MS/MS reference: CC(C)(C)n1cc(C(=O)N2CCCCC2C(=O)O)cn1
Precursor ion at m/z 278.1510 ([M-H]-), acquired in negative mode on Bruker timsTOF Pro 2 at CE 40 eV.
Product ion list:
m_z = [93.009, 149.071, 150.080, 151.087, 176.083, 178.099, 207.150, 234.160]
y = [3, 2, 2, 41, 17, 100, 18, 5]
ann = ["C4HN2O-", "C8H9N2O-", "C8H10N2O-", "C8H11N2O-", "C9H10N3O-", "C9H12N3O-", "C12H19N2O-", "C13H20N3O-"]
CCS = 171.6
